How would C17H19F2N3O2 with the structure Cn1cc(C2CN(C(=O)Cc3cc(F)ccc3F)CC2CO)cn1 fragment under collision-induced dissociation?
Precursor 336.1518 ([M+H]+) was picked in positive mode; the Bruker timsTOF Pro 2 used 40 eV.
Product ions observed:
127.0357	100
153.1028	70
135.0920	39
147.0922	34
95.0610	33
164.1184	23
182.1292	22
121.0764	21
106.0655	12
83.0605	11
94.0649	8
132.0684	8
109.0768	6
123.0798	6
82.0656	5
100.0756	5
CCS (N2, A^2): 179.0
